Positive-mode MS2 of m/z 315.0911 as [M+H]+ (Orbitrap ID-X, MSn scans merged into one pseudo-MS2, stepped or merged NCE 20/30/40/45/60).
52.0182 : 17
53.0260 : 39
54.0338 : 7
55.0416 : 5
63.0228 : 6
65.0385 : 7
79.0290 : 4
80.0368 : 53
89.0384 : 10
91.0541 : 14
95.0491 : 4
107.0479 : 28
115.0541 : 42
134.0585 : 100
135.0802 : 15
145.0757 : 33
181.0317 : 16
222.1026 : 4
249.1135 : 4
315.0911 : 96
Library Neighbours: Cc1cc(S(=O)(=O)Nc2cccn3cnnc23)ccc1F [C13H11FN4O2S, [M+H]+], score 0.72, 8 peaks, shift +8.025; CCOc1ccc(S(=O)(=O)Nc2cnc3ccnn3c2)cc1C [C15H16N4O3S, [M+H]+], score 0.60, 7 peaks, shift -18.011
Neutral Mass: 314.0837
Candidate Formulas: C9H13F3N4O5 (+0.1 ppm), C15H14N4O2S (+0.2 ppm), C10H17F2N2O5P (-1.6 ppm), C14H18O6S (+4.5 ppm); 29 CHNOPSFCl formulas within 5 ppm
Formula: C15H14N4O2S
Diagnostic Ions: 91.0541 = benzyl/tropylium
Groups: sulfonamide, benzene ring, pyridine
Smiles: O=S(=O)(Nc1cccn2cnnc12)c1ccc2c(c1)CCC2
Name: N-{[1,2,4]TRIAZOLO[4,3-A]PYRIDIN-8-YL}-2,3-DIHYDRO-1H-INDENE-5-SULFONAMIDE
